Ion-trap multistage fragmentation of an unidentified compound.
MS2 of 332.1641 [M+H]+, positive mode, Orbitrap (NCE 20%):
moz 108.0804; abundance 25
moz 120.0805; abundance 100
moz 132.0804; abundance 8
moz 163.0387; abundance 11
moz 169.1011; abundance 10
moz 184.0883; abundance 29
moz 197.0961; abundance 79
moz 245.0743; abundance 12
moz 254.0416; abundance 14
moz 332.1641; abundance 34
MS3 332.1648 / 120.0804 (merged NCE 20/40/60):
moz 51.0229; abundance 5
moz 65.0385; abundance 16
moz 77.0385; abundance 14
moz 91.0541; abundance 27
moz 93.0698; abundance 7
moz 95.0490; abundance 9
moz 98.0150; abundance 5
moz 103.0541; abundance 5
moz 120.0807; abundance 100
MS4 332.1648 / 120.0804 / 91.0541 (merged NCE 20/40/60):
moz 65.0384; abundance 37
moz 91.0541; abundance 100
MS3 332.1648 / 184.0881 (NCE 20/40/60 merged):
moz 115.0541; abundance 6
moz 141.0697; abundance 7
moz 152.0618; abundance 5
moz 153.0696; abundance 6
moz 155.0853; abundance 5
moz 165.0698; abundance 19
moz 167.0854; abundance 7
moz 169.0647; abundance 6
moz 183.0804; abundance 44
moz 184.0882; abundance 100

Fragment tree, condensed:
C22H22NO2+, minus C14H12O2 gives C8H10N+, minus CH3N gives C7H7+
C22H22NO2+, minus C9H10NO gives C13H12O+
formula: C22H21NO2
smiles: c1cc(OCC(=O)Nc2cccc(C)c2)ccc1-c1ccc(C)cc1
name: N-(3-methylphenyl)-2-[4-(4-methylphenyl)phenoxy]acetamide
